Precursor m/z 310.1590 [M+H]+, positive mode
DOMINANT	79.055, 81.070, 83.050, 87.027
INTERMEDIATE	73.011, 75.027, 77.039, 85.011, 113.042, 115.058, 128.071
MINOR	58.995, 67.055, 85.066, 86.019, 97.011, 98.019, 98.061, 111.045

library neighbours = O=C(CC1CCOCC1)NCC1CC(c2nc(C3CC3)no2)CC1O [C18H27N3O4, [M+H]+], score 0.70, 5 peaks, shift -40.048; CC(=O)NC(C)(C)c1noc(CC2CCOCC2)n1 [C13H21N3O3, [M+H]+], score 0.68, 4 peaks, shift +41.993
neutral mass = 309.1511
formula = C15H23N3O2S
precursor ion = C15H24N3O2S+
groups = amide; thioether; pyrazole
name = rac-(2R,3R)-N-{[1-(ethylsulfanyl)cyclopropyl]methyl}-3-[(1H-pyrazol-1-yl)methyl]oxolane-2-carboxamide
smiles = CCSC1(CNC(=O)C2OCCC2Cn2cccn2)CC1
instrument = Bruker timsTOF Pro 2
collision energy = 60 eV
ccs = 170.2
